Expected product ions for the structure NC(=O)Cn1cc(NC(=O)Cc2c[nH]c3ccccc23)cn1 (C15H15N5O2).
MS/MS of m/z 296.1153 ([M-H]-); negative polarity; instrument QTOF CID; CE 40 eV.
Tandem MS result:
above 30% of base peak at m/z 128.0513 130.0657.
5-30% at m/z 96.0568 108.0204.
below 5% at m/z 81.0330 131.0627 253.1119.
